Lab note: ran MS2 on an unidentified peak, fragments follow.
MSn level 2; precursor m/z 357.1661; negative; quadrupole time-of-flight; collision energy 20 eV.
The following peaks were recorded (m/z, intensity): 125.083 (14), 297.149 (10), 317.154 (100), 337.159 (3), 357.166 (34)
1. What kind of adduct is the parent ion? [M-H]-
2. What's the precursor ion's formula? C15H20F3N6O-
3. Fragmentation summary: 317.154 C15H18FN6O-, 297.149 C15H17N6O-, 125.083 C5H9N4-
4. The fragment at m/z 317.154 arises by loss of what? F2H2
5. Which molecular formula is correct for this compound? C15H21F3N6O
6. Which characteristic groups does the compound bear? amide; pyrazole; trifluoromethyl
7. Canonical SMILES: Cc1nc(CCNC(=O)C(C)c2c(C)nn(CC(F)(F)F)c2C)n[nH]1
